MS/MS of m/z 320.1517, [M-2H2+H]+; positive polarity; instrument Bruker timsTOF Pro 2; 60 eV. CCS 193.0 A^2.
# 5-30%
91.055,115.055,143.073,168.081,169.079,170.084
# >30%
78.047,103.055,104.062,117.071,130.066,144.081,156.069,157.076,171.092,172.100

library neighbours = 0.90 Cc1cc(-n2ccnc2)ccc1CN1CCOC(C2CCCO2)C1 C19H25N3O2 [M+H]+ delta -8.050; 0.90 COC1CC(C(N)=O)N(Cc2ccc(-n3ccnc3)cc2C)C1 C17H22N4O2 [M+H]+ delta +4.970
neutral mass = 323.1746
candidate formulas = C17H26ClN3O (-2.2 ppm), C14H29NO5S (-2.8 ppm), C18H21N5O (+3.4 ppm); 20 CHNOPSFCl formulas within 10 ppm
formula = C18H21N5O
smiles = Cc1noc(C2CCN(Cc3ccc(-n4ccnc4)cc3C)C2)n1
